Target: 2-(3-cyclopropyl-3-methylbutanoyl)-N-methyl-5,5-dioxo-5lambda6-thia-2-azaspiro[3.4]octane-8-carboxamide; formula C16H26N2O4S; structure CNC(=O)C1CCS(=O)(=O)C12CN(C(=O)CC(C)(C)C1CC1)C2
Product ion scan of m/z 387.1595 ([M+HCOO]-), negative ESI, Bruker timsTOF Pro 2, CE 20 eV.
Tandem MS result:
{341.154, 100} = C16H25N2O4S-
{277.192, 35} = C16H25N2O2-
{275.177, 24} = C16H23N2O2-
{249.161, 5} = C14H21N2O2-
{140.108, 3} = C8H14NO-
Ion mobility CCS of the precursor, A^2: 189.1
